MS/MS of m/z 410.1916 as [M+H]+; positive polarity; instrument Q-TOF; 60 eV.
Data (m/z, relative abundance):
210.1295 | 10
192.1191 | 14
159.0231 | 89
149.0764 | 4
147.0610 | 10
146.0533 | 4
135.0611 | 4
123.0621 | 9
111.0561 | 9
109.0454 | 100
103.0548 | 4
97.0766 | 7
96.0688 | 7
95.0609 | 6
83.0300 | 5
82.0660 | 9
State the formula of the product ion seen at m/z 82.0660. C5H8N+
State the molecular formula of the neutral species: C20H28FN3O3S
Rings/DBs: 8
Structural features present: alcohol, sulfonamide, benzene ring, pyrrolidine, pyrazole, aryl fluoride
Structure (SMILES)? Cc1nn(C(C)C)c(C)c1S(=O)(=O)N1CCC(CO)(Cc2ccc(F)cc2)C1
